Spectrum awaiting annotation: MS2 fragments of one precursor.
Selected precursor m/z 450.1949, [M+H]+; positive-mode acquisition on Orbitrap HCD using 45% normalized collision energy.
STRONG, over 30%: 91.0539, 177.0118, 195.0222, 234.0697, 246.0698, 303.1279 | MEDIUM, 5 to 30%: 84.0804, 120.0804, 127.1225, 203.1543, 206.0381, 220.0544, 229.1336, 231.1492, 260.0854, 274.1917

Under [M+H]+, neutral M equals 450.1949 - 1.0073 = 449.1876 Da.
Candidate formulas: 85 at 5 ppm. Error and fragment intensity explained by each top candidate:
C19H28ClN9S -0.1 ppm, 85%
C15H27N7O9 +1.3 ppm, 94%
C16H28F5N5O2S -1.7 ppm, 95%
C24H27N5O2S -2.1 ppm, 100%
C15H29FN9O2PS -2.3 ppm, 100%
Equal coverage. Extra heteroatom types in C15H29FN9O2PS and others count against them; C24H27N5O2S stands (-2.1 ppm, RDBE 14).
Which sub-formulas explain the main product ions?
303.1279 C15H19N4OS+, loss of C9H9NO
274.1917 C16H24N3O+, loss of C8H4N2OS
260.0854 C13H14N3OS+, loss of C11H14N2O
246.0698 C12H12N3OS+, loss of C12H16N2O
234.0697 C11H12N3OS+, loss of C13H16N2O
231.1492 C14H19N2O+, loss of C10H9N3OS
206.0381 C9H8N3OS+, loss of C15H20N2O
177.0118 C8H5N2OS+, loss of C16H23N3O
91.0539 C7H7+, loss of C17H21N5O2S; benzyl/tropylium
Fragment-to-structure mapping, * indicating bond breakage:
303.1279 *CC(*)N1CCCN(C(=O)c2cc(-c3cccs3)[nH]n2)CC1
274.1917 *N1CCCN(C2CCN(Cc3ccccc3)C2=O)CC1
260.0854 *CCCN(CC*)C(=O)c1cc(-c2cccs2)[nH]n1
177.0118 *C(=O)c1cc(-c2cccs2)[nH]n1
Identification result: 1-BENZYL-3-{4-[3-(THIOPHEN-2-YL)-1H-PYRAZOLE-5-CARBONYL]-1,4-DIAZEPAN-1-YL}PYRROLIDIN-2-ONE (C24H27N5O2S) with SMILES c1ccccc1CN1CCC(N2CCCN(C(=O)c3cc(-c4cccs4)[nH]n3)CC2)C1=O.
